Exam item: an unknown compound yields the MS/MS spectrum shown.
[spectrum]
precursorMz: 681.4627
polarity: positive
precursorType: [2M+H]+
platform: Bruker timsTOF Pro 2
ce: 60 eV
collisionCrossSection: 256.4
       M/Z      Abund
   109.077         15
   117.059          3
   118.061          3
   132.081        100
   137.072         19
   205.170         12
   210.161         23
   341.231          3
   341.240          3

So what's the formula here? C20H28N4O. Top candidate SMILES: Cc1n[nH]c(C)c1CC(=O)N(CC(C)C)C1CCCc2cccnc21.
